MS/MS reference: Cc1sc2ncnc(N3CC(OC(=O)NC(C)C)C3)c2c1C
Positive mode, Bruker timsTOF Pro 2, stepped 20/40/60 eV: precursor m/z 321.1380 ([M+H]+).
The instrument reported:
[138.038 4]
[163.033 25]
[164.041 5]
[165.049 6]
[179.061 3]
[180.060 7]
[190.045 6]
[191.064 3]
[192.060 29]
[202.044 3]
[203.051 3]
[204.060 8]
[206.075 6]
[218.075 72]
[236.086 100]
[321.139 68]
